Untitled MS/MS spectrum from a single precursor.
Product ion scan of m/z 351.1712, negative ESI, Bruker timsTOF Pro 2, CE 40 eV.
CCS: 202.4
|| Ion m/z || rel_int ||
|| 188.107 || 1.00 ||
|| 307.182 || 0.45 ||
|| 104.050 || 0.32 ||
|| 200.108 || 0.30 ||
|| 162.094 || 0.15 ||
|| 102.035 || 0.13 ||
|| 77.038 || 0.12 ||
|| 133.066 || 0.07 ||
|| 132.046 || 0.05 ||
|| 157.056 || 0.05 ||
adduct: [M-H]-
formula: C21H24N2O3
smiles: O=C(NC(C(=O)O)c1ccccc1)C1CCCN(Cc2ccccc2)C1
